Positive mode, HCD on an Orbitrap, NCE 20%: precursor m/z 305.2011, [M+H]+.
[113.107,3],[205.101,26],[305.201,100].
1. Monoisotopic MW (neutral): 304.1939
2. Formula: C21H24N2
3. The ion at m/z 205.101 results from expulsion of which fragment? C5H12N2
4. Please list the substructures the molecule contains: tertiary amine, benzene ring, piperazine
5. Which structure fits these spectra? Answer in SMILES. CN1CCN(CC2c3ccccc3C=Cc3ccccc32)CC1
